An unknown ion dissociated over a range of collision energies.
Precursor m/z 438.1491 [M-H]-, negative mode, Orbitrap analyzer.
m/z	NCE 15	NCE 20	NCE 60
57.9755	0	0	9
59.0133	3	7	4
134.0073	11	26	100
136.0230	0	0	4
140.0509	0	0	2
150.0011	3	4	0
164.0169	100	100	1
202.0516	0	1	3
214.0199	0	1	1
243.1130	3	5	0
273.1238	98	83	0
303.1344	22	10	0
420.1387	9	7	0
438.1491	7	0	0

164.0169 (C8H6NOS-) dominates at low energy and 134.0073 (C7H4NS-) at high energy.
Q: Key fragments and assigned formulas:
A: 303.1344 C16H19N2O4-, 273.1238 C15H17N2O3-, 164.0169 C8H6NOS-, 134.0073 C7H4NS-
Q: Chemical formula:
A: C23H25N3O4S
Q: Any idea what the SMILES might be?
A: O=C(NC(Cc1ccccc1)C(=O)N1CCCC1)C(O)C(O)c1nc2ccccc2s1
